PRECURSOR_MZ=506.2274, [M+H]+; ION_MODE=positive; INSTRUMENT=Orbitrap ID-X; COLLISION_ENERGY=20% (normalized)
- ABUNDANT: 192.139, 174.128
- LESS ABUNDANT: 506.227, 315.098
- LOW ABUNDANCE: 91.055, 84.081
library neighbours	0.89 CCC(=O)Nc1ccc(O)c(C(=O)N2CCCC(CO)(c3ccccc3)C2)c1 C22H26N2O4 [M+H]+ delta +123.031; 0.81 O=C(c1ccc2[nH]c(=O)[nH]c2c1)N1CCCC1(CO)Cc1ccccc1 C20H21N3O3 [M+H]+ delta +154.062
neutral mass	505.2213
formula	C28H31N3O6
fragments	315.098 C16H15N2O5+, 192.139 C12H18NO+, 174.128 C12H16N+
diagnostic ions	91.055 = benzyl/tropylium
class	Benzylpiperidines
name	Benidipine
smiles	CC1=C(C(=O)OC2CCCN(Cc3ccccc3)C2)C(c2cccc([N+](=O)[O-])c2)C(C(=O)OC)=C(C)N1
